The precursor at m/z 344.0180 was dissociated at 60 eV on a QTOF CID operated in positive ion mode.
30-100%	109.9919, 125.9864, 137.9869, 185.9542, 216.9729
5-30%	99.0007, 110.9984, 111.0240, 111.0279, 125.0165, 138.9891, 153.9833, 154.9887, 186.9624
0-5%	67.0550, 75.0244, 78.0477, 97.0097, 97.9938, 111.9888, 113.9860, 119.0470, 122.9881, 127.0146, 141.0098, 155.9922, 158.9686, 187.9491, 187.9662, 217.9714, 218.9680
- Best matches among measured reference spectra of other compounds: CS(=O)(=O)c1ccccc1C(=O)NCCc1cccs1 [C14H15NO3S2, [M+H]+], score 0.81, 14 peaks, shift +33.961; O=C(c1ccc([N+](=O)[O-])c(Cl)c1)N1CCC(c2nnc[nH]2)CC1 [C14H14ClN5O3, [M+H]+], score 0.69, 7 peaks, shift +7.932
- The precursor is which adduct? [M+H]+
- Formulas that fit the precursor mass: C14H14ClNO3S2 (+1.1 ppm), C7H10F4NO8P (+7.9 ppm), C13H7F2NO8 (-9.5 ppm); 113 CHNOPSFCl formulas within 10 ppm
- Determine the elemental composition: C14H14ClNO3S2
- Ion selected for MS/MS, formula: C14H15ClNO3S2+
- Which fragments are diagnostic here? 125.0165 = chlorobenzyl
- Any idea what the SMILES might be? CS(=O)(=O)c1cccc(Cl)c1C(=O)NCCc1cccs1
